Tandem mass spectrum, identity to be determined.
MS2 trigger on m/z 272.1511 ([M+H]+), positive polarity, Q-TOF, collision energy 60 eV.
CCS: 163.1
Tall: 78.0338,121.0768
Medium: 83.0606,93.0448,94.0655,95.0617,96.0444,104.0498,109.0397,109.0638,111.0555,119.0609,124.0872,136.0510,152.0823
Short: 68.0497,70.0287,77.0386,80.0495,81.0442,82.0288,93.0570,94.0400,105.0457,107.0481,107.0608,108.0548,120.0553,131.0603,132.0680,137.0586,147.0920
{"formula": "C14H17N5O", "groups": "methoxy, aniline nitrogen, pyridine, piperazine, pyrimidine", "smiles": "COc1ccnc(N2CCN(c3ccccn3)CC2)n1"}
